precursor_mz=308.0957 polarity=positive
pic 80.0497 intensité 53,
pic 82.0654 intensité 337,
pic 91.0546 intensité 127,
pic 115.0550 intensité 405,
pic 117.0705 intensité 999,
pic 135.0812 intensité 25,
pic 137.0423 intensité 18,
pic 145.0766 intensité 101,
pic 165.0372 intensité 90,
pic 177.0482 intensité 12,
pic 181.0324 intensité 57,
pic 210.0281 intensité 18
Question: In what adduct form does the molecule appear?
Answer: [M+H]+
Question: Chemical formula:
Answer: C15H17NO4S
Question: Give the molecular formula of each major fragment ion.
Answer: 181.0324 C9H9O2S+, 165.0372 C9H9OS+, 117.0705 C9H9+, 115.0550 C9H7+, 91.0546 C7H7+, 82.0654 C5H8N+, 80.0497 C5H6N+
Question: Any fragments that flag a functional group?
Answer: 91.0546 = benzyl/tropylium
Question: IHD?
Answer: 8
Question: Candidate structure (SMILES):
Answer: c1cc(S(=O)(=O)NC(CCC#C)C(=O)O)cc2c1CCC2
Question: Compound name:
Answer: (2S)-2-(2,3-dihydro-1H-indene-5-sulfonamido)hex-5-ynoic acid
Question: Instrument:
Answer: Bruker timsTOF Pro 2
Question: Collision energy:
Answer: 40 eV
Question: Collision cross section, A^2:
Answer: 165.8
